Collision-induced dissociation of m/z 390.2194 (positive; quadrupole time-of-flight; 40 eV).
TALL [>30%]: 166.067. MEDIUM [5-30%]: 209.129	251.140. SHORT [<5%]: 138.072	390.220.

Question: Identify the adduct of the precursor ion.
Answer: [M+H]+
Question: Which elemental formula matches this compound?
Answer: C21H28FN3O3
Question: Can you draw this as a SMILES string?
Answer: c1c(C(=O)N2CCC3(CC2)CN(C(C)=O)C2COCC23)ccc(N(C)C)c1F
